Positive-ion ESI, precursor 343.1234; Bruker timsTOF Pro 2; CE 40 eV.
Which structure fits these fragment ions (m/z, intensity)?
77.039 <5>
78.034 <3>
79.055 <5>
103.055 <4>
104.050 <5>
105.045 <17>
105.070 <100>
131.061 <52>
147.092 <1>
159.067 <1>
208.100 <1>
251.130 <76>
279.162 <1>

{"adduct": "[M+H]+", "neutral_mass": "342.1150", "formula": "C17H18N4O2S", "groups": "sulfone; benzene ring; pyridine", "smiles": "CCn1c(-c2ccccn2)nnc1S(=O)(=O)Cc1cccc(C)c1"}
